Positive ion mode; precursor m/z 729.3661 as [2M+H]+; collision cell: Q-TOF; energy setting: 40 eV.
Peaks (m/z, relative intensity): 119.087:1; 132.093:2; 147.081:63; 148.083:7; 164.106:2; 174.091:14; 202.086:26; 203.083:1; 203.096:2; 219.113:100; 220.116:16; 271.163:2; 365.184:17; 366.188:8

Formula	C22H24N2O3
Precursor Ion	C44H49N4O6+
Smiles	O=C(Cc1ccc(NC(=O)C2CC2)cc1)NC1CCCOc2ccccc21
Name	N-(4-{[(2,3,4,5-tetrahydro-1-benzoxepin-5-yl)carbamoyl]methyl}phenyl)cyclopropanecarboxamide
